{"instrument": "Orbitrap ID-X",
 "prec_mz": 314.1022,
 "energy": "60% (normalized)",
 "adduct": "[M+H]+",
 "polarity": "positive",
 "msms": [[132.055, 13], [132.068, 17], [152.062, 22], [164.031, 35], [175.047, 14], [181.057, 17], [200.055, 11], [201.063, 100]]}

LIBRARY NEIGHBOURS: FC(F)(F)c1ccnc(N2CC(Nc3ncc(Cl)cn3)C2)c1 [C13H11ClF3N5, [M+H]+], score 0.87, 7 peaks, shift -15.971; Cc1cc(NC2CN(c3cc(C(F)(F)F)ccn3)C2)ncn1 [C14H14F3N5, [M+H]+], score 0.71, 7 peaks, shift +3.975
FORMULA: C13H11F4N5
SMILES: Fc1cncnc1NC1CN(c2cc(C(F)(F)F)ccn2)C1
